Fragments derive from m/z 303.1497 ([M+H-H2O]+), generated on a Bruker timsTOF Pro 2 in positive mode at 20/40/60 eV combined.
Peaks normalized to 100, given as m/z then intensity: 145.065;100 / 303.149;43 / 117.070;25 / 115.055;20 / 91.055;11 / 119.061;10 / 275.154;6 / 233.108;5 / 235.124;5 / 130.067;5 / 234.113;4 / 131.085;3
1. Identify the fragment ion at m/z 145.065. C10H9O+
2. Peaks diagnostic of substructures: 91.055 = benzyl/tropylium
3. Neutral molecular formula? C20H20N2O2
4. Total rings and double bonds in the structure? 12
5. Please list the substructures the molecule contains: amide, lactam, benzene ring
6. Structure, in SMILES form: O=C(Nc1ccccc1N1CCCC1=O)c1ccc2c(c1)CCC2
7. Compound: N-[2-(2-oxopyrrolidin-1-yl)phenyl]-2,3-dihydro-1H-indene-5-carboxamide
